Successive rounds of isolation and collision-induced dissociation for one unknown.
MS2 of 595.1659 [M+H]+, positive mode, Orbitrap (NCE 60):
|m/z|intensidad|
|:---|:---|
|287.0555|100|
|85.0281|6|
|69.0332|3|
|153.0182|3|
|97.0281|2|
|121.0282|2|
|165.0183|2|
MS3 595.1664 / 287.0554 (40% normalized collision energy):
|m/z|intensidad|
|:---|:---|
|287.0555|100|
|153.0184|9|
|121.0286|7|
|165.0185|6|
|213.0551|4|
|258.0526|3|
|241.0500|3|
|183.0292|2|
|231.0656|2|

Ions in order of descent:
C27H31O15+, minus C12H20O9 gives C15H11O6+
Q: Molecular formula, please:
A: C27H30O15
Q: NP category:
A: Shikimates and Phenylpropanoids / Flavonoids / Flavonols
Q: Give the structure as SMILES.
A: CC1OC(Oc2cc(O)c3c(=O)c(OC4OC(CO)C(O)C(O)C4O)c(-c4ccc(O)cc4)oc3c2)C(O)C(O)C1O
Q: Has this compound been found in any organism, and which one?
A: Vicia faba, Arabidopsis thaliana, among others
